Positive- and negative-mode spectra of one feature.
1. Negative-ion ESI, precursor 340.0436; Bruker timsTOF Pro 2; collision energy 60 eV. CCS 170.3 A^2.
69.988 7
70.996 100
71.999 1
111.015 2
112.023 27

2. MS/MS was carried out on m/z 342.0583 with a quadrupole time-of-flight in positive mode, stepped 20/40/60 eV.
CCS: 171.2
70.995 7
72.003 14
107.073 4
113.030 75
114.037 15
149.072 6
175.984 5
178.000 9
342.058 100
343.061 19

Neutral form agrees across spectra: 341.0509 from 340.0436 as [M-H]-, 341.0510 from 342.0583 as [M+H]+.
Question: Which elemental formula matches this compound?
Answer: C13H15N3O4S2
Question: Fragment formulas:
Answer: from the [M-H]- precursor, 112.023 C5H6NS-
Question: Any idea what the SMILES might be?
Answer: c1(NS(=O)(=O)c2sc(C)nc2C)c(C)ccc([N+](=O)[O-])c1C
Question: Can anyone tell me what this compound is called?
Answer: N-(2,6-dimethyl-3-nitrophenyl)-2,4-dimethyl-1,3-thiazole-5-sulfonamide
